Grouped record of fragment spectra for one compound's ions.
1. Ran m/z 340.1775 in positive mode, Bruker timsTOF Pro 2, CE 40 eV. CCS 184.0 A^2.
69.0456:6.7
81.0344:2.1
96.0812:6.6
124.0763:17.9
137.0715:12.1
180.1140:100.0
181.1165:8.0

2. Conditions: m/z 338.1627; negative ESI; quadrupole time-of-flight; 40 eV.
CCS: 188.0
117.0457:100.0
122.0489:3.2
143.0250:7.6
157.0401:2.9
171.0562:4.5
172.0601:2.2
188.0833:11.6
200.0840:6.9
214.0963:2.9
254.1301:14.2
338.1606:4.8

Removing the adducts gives 339.1702 from 340.1775 as [M+H]+; 339.1700 from 338.1627 as [M-H]-.
- What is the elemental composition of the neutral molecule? C18H21N5O2
- Annotated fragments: from the [M-H]- precursor, 254.1301 C15H16N3O-; 188.0833 C10H10N3O-; 171.0562 C10H7N2O-; 143.0250 C8H3N2O-; 117.0457 C7H5N2-
- Predicted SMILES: C(#N)c1ccccc1NC(=O)CCN1CCCC(c2nc(C)no2)C1
